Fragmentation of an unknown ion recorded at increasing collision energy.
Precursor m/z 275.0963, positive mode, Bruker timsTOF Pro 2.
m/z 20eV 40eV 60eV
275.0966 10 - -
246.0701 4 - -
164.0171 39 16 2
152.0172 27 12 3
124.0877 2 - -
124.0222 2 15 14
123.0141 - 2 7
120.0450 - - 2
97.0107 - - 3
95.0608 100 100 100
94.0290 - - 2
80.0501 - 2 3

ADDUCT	[M+H]+
FRAGMENTS	164.0171 C8H6NOS+; 152.0172 C7H6NOS+; 124.0222 C6H6NS+; 95.0608 C5H7N2+
FORMULA	C13H14N4OS
SMILES	Cn1cc(CNCc2cnc(-c3ccco3)s2)cn1
